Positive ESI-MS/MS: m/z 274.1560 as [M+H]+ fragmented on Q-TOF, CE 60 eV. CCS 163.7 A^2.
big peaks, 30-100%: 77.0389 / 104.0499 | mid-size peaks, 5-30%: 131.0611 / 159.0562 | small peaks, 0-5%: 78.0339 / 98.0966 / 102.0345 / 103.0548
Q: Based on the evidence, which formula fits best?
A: C15H19N3O2
Q: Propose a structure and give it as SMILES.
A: Cc1cc(C(=O)N2CCCC2(C)CO)c2n[nH]cc2c1
